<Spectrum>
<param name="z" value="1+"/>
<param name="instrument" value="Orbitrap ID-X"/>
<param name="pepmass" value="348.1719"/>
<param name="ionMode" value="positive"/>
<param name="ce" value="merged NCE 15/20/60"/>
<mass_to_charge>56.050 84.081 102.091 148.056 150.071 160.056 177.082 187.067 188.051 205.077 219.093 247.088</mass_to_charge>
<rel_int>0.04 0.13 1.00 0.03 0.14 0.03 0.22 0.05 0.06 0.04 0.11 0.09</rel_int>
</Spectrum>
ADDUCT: [M+H]+
FORMULA: C18H22FN3O3
SMILES: CC(=O)NC(Cc1c[nH]c2cc(F)ccc12)C(=O)N1CCC(CO)C1
